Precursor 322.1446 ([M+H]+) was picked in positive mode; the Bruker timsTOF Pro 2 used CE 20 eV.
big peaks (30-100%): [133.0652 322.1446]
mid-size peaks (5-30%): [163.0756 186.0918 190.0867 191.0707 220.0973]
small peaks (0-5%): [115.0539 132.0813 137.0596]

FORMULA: C20H19NO3
SMILES: COc1ccc2c(c1)OCC(C(=O)NCC#Cc1ccccc1)C2
NAME: 7-methoxy-N-(3-phenylprop-2-yn-1-yl)-3,4-dihydro-2H-1-benzopyran-3-carboxamide
